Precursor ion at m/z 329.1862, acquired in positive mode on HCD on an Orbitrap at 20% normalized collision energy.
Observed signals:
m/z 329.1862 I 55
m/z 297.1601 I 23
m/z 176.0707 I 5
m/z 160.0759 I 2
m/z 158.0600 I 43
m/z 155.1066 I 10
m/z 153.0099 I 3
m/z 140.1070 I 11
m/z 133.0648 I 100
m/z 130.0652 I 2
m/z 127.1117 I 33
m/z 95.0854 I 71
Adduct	[M+H]+
Formula	C19H24N2O3
Neutral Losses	CH4O (methanol) to 297.1601
Rdbe	9
Smiles	COCCC1(c2nc(C3CCOc4ccccc43)no2)CCCC1
